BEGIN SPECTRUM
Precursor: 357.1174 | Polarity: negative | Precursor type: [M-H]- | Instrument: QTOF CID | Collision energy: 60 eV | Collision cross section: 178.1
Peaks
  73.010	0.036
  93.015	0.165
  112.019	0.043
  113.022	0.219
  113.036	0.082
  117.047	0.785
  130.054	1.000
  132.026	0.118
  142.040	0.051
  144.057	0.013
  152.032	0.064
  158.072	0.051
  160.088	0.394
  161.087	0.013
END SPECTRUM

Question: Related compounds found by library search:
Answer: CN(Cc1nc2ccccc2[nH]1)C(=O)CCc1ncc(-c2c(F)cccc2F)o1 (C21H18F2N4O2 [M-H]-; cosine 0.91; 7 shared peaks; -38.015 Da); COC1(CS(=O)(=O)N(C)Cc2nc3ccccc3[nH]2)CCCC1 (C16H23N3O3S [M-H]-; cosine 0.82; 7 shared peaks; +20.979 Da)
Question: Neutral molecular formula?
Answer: C18H16F2N4O2
Question: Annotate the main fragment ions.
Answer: 160.088 C9H10N3-; 132.026 C8H3FN-; 130.054 C8H6N2-; 113.022 C6H3F2-; 93.015 C6H2F-
Question: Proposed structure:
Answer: CN(Cc1nc2ccccc2[nH]1)C(=O)CNC(=O)c1cc(F)cc(F)c1
